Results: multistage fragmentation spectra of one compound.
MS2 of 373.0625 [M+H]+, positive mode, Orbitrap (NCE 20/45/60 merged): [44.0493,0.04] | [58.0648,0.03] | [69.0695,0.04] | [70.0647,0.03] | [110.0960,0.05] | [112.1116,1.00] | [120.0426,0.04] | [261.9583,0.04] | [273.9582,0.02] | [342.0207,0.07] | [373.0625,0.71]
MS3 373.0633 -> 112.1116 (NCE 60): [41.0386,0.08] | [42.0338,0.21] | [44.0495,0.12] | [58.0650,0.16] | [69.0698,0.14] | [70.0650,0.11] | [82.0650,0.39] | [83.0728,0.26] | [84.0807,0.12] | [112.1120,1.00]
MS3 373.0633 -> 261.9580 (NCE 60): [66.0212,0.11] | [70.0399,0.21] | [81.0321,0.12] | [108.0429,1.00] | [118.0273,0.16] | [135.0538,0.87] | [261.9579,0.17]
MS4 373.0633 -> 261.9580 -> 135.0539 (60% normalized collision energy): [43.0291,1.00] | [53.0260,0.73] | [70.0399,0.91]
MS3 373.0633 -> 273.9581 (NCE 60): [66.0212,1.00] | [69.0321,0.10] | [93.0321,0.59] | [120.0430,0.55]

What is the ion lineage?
C12H18IN6+ -(C5H4IN5)-> C7H14N+
C12H18IN6+ -(C7H13N)-> C5H5IN5+ -(I)-> C5H5N5+
C12H18IN6+ -(C6H13N)-> C6H5IN5+
Formula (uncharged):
C12H17IN6
Any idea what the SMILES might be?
CN1CCC(Cn2nc(I)c3c(N)ncnc32)CC1
